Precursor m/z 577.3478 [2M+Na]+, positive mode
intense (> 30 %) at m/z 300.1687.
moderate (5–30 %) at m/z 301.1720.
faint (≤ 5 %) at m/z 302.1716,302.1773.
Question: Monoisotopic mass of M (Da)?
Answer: 277.1790
Question: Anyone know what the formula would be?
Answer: C15H23N3O2
Question: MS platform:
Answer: Bruker timsTOF Pro 2
Question: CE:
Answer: 40 eV
Question: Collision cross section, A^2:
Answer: 238.7
